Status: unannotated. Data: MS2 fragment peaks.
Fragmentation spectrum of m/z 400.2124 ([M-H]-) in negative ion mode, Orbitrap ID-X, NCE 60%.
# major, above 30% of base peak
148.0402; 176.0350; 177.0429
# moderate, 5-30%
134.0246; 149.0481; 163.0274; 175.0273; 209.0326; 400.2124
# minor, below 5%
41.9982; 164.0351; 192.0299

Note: [M-H]- assumed; M = 400.2124 + 1.0073 = 401.2197 Da.
At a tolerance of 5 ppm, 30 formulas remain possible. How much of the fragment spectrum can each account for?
C21H33F2NO2S -0.8 ppm, 100%
C17H32N5O4P +1.2 ppm, 96%
C23H31NO5 -1.4 ppm, 100%
Tie-break: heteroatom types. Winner C23H31NO5 (-1.4 ppm, RDBE 9); runner-up C21H33F2NO2S needs more element kinds.
How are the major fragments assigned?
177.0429 C9H7NO3-, loss of C14H23O2
176.0350 C9H6NO3-, loss of C14H24O2
175.0273 C9H5NO3-, loss of C14H25O2
164.0351 C8H6NO3-, loss of C15H24O2
163.0274 C8H5NO3-, loss of C15H25O2
149.0481 C8H7NO2-, loss of C15H23O3
148.0402 C8H6NO2-, loss of C15H24O3
134.0246 C7H4NO2-, loss of C16H26O3
41.9982 CNO-, loss of C22H30O4; cyanate
Proposed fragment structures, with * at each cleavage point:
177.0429 *Cc1c(O)cc2c(c1O*)CNC2=O
176.0350 *Cc1c(O)cc2c(c1O*)CNC2=O
175.0273 *Cc1c(O)cc2c(c1O*)CNC2=O
164.0351 *Oc1c(*)c(O)cc2c1CNC2=O
We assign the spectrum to Chartarlactam J, formula C23H31NO5, SMILES CC1CCC2C(C)(C)C(O)C(O)CC2(C)C12Cc1c(O)cc3c(c1O2)CNC3=O.
Q: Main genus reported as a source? Stachybotrys
